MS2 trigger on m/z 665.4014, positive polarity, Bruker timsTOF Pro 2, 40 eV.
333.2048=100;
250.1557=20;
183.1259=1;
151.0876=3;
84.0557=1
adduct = [2M+H]+
neutral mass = 332.1961
formula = C16H24N6O2
fragments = 250.1557 C13H20N3O2+, 151.0876 C8H11N2O+
groups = amide, methoxy, pyrrolidine, pyrazole
smiles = C1(OC)CC(c2nncn2C)N(C(=O)c2cc(C(C)(C)C)n[nH]2)C1
